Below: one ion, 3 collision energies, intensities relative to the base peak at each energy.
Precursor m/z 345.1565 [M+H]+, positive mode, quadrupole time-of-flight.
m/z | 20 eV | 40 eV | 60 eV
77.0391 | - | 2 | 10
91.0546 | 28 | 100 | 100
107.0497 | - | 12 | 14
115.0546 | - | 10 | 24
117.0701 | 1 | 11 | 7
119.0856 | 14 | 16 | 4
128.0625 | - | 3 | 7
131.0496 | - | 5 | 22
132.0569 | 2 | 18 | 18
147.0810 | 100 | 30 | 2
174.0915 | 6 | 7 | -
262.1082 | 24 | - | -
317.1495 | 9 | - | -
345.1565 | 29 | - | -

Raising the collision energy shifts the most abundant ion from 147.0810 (C10H11O+) to 91.0546 (C7H7+).
Which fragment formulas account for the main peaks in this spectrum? 147.0810 C10H11O+; 132.0569 C7H6N3+; 131.0496 C9H7O+; 119.0856 C9H11+; 117.0701 C9H9+; 115.0546 C9H7+; 107.0497 C7H7O+; 91.0546 C7H7+. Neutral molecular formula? C17H20N4O4. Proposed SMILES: COc1ccccc1C1(NC(=O)c2cn(C3COCC3O)nn2)CC1.
